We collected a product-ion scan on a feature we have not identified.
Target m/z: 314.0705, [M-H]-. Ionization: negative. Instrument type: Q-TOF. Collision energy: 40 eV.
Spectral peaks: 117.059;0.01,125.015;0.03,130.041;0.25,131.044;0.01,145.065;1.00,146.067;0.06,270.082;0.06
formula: C16H14ClN3O2
groups: carboxylic acid, benzene ring, pyridine, pyrazole, aryl chloride
smiles: Cc1cc(C(=O)O)c2c(C)nn(Cc3ccccc3Cl)c2n1
name: 1-[(2-chlorophenyl)methyl]-3,6-dimethyl-1H-pyrazolo[3,4-b]pyridine-4-carboxylic acid
